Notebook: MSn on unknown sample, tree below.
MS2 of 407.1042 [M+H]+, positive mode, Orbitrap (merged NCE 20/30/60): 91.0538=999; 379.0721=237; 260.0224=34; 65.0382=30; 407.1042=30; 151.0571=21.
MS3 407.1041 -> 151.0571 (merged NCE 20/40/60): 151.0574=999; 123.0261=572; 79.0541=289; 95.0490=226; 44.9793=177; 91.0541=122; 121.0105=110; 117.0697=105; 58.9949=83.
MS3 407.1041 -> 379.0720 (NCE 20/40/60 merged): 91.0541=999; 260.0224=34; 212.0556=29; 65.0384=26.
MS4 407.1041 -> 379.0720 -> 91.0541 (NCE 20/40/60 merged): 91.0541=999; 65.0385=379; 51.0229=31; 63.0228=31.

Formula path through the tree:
C20H18F3N2O2S+ -(C2H4)-> C18H14F3N2O2S+ -(C11H7F3N2O2S)-> C7H7+
{"formula": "C20H17F3N2O2S", "smiles": "CC[S+]([O-])c1nc(-c2cccc(OCc3ccccc3)c2)cc(C(F)(F)F)n1", "name": "BETP"}
